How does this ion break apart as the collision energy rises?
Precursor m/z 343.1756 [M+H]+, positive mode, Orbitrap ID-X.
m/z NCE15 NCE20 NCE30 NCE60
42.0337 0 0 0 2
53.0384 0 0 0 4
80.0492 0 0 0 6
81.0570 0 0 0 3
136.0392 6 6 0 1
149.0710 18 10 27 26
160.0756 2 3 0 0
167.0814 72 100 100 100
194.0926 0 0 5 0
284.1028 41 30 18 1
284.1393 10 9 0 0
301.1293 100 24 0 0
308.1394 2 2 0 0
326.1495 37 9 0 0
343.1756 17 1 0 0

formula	C18H22N4O3
smiles	CC(C)Oc1ccc(NC(=O)c2cc(C3CC3)n(C)n2)cc1C(N)=O
